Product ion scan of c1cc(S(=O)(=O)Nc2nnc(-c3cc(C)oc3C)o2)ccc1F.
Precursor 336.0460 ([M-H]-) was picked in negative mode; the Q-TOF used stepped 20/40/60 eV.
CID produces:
S above 30% of base peak: 95.0297 [C6H4F-], 158.9920 [C6H4FO2S-], 198.9982, 336.0466 [C14H11FN3O4S-]
M 5-30%: 135.0365
W below 5%: 103.9682, 111.0252, 177.0542
